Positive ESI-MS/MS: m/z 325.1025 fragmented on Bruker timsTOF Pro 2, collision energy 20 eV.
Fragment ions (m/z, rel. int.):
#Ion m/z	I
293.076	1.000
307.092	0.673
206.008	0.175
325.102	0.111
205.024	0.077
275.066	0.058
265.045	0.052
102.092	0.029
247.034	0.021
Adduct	[M+H]+
Neutral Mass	324.0944
Formula	C15H17FN2O3S
Rdbe	8
Groups	amide; alcohol; methoxy; benzene ring; thiazole; aryl fluoride
Smiles	COCCC(CO)NC(=O)c1csc(-c2ccccc2F)n1
Name	2-(2-fluorophenyl)-N-(1-hydroxy-4-methoxybutan-2-yl)-1,3-thiazole-4-carboxamide
